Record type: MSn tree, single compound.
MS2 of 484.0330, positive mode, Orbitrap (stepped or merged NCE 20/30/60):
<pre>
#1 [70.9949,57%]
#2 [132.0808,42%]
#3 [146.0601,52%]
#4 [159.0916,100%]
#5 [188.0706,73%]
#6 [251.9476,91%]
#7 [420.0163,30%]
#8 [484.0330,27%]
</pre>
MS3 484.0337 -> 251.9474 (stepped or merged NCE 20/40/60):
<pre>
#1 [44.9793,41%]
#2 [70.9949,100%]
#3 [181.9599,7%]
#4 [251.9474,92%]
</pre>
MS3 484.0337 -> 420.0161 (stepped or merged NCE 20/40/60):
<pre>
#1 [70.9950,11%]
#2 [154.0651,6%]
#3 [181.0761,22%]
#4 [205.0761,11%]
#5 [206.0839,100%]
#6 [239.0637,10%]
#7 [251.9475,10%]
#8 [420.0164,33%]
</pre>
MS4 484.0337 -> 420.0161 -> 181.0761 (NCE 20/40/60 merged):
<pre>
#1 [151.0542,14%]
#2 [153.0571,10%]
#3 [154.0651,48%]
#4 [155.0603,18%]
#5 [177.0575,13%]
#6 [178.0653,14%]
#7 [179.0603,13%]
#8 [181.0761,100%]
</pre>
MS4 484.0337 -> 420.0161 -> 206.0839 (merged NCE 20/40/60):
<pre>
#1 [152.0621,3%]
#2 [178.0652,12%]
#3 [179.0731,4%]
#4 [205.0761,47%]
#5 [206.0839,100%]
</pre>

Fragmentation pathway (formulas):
C22H19BrN3O3S+ -(C12H12N2O3)-> C10H7BrNS+
C22H19BrN3O3S+ -(CH4O3)-> C21H15BrN3S+ -(C9H6BrNS)-> C12H9N2+
Adduct: [M+H]+
Formula: C22H18BrN3O3S
Class: Carboxylic acids and derivatives
Smiles: O=C(Cc1csc(-c2cccc(Br)c2)n1)NC(Cc1c[nH]c2ccccc12)C(=O)O
